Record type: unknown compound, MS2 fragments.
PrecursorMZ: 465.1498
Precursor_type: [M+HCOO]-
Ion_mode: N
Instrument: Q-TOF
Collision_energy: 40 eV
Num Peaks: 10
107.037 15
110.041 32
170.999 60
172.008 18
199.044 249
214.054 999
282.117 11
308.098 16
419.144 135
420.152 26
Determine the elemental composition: C21H25FN2O4S. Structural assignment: CCCOc1ccc(S(=O)(=O)N2CCC(C(=O)Nc3ccc(F)cc3)CC2)cc1. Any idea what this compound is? N-(4-fluorophenyl)-1-(4-propoxybenzenesulfonyl)piperidine-4-carboxamide.
